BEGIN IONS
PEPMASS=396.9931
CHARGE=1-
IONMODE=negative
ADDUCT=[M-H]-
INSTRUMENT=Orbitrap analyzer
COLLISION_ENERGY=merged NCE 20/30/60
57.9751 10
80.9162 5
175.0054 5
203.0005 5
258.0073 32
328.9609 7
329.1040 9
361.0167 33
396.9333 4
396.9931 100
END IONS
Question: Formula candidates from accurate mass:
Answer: C15H12Cl2N4O3S (-0.9 ppm), C11H10ClF3N6OS2 (+1.4 ppm), C10H15Cl2F2N2O6P (-2.3 ppm), C9H7ClF3N8O3P (-3.9 ppm), C9H16ClFN2O8S2 (-4.2 ppm); 122 CHNOPSFCl formulas within 5 ppm
Question: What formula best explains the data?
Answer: C15H12Cl2N4O3S
Question: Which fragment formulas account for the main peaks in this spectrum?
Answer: 361.0167 C15H10ClN4O3S-
Question: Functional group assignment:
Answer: amide; methoxy; benzene ring; aryl chloride
Question: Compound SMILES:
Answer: COCc1nnc(NC(=O)c2c(-c3c(Cl)cccc3Cl)noc2C)s1
